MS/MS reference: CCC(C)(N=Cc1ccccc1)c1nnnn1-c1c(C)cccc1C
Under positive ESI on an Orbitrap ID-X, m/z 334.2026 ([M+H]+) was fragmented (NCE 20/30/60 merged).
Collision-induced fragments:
strong (>30%): 91.054 [C7H7+] 160.112 [C11H14N+] 235.123
medium (5-30%): 55.054 [C4H7+] 79.054 [C6H7+] 103.054 [C8H7+] 105.070 [C8H9+] 130.065 [C9H8N+]
weak (<5%): 104.049 [C7H6N+] 106.065 [C7H8N+] 128.062 [C10H8+] 132.081 [C9H10N+]
